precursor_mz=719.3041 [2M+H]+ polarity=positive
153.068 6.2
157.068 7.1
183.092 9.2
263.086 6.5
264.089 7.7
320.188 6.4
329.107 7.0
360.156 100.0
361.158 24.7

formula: C18H21N3O5
precursor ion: C36H43N6O10+
fragments: 360.156 C18H22N3O5+
rdbe: 10
smiles: Cc1c(C(=O)OCC2CCOCC2)nnn1-c1ccc2c(c1)OCCO2
instrument: Bruker timsTOF Pro 2
collision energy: stepped 20/40/60 eV
ccs: 258.4
